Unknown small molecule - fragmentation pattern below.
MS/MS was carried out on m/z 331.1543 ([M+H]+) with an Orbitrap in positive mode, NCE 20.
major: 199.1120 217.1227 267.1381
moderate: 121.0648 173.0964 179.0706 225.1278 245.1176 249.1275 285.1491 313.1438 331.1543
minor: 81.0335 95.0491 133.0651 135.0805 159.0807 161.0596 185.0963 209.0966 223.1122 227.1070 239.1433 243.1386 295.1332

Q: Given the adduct [M+H]+, what is the neutral mass? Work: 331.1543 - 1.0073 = 330.1470 Da.
We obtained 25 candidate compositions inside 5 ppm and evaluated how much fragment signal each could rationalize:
C10H24FN4O5P +0.6 ppm, 85%
C19H22O5 +0.9 ppm, 97%
C9H20F2N6O5 +2.1 ppm, 85%
C19H22O5 was retained as the molecular formula: +0.9 ppm, RDBE 9, best fragment agreement.
My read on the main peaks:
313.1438 C19H21O4+, loss of water (H2O)
285.1491 C18H21O3+, loss of formic acid (or H2O + CO) (CH2O2)
267.1381 C18H19O2+, loss of CH4O3
217.1227 C14H17O2+, loss of C5H6O3
199.1120 C14H15O+, loss of C5H8O4
179.0706 C10H11O3+, loss of C9H12O2
121.0648 C8H9O+, loss of C11H14O4
Pieces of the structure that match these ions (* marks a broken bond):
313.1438 *C12CCC(C)C3(CC(c4ccoc4)OC3=O)C1CC(=O)C=C2C
285.1491 *C(CC1(*)C(C)CCC2(O)C(C)=CC(=O)CC21)c1ccoc1
179.0706 *C(C)C1(*)CC(c2ccoc2)OC1=O
Confirmed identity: 5'-(furan-3-yl)-4a-hydroxy-4,7-dimethylspiro[5,6,7,8a-tetrahydro-1H-naphthalene-8,3'-oxolane]-2,2'-dione, C19H22O5, CC1=CC(=O)CC2C1(O)CCC(C)C21CC(c2ccoc2)OC1=O
Which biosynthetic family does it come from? Terpenoids; Diterpenoids; Colensane and Clerodane diterpenoids
